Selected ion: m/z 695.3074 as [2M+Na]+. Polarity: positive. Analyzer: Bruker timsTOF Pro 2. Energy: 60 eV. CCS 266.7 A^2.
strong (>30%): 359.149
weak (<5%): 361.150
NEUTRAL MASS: 336.1586
FORMULA: C19H20N4O2
